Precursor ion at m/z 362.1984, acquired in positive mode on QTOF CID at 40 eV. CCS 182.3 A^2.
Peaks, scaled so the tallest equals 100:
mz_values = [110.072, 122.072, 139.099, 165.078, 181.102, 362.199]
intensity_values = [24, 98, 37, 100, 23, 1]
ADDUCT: [M+H]+
NEUTRAL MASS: 361.1903
PRECURSOR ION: C21H24N5O+
FRAGMENTS: 181.102 C14H13+, 165.078 C7H9N4O+, 139.099 C6H11N4+, 122.072 C6H8N3+, 110.072 C5H8N3+
FORMULA: C21H23N5O
RDBE: 13
GROUPS: urea, benzene ring
SMILES: Cc1cccc(-c2cccc(CNC(=O)NCc3nnc4n3CCC4)c2)c1
NAME: 1-({3'-methyl-[1,1'-biphenyl]-3-yl}methyl)-3-({5H,6H,7H-pyrrolo[2,1-c][1,2,4]triazol-3-yl}methyl)urea
